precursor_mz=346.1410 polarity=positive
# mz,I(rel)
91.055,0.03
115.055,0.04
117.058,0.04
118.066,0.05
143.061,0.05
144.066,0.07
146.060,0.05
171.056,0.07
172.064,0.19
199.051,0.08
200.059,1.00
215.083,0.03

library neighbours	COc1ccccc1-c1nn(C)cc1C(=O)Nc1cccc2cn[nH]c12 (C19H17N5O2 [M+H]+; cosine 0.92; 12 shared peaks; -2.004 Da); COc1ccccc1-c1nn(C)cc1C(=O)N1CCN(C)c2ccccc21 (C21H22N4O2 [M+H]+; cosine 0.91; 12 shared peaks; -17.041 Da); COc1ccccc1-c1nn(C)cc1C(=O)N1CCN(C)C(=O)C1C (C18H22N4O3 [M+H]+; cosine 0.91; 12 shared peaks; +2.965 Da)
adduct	[M+H]+
neutral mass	345.1325
formula	C17H19N3O5
fragments	200.059 C11H8N2O2+; 199.051 C11H7N2O2+; 172.064 C10H8N2O+
groups	carboxylic acid, amide, methoxy, benzene ring, morpholine, pyrazole
smiles	COc1ccccc1-c1nn(C)cc1C(=O)N1CCOC(C(=O)O)C1
instrument	Bruker timsTOF Pro 2
collision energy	60 eV
